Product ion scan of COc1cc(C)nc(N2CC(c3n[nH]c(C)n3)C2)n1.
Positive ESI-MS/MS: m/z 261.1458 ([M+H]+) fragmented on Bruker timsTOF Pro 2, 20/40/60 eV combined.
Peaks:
Ion m/z, abundance, assignment
261.147, 999, C12H17N6O+
152.082, 521, C7H10N3O+
123.056, 268, C6H7N2O+
110.072, 244, C5H8N3+
122.071, 73, C6H8N3+
83.025, 64, 
69.046, 44, 
164.083, 40, C8H10N3O+
CCS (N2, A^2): 163.4
